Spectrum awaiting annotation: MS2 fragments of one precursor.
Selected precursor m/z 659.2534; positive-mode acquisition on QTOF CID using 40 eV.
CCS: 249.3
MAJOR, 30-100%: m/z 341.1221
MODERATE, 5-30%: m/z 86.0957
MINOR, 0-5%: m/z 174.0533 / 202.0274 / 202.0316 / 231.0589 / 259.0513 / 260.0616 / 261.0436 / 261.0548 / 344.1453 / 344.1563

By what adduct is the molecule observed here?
[2M+Na]+
Composition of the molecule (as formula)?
C15H18N4O4
Structural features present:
amide, morpholine
Structure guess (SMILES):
Cc1cc(C(=O)N2CCOC(C)C2c2nc(C3CC3)no2)on1
